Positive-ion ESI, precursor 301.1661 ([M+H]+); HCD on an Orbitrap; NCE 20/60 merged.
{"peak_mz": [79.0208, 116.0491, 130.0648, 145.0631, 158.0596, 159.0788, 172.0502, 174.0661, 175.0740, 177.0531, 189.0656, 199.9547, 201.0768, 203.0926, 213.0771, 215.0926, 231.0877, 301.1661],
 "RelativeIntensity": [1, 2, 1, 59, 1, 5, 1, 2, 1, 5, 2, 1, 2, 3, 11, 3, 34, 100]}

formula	C16H20N4O2
smiles	CCC1(C)COCCN1C(=O)c1ccc(-n2cnnc2)cc1
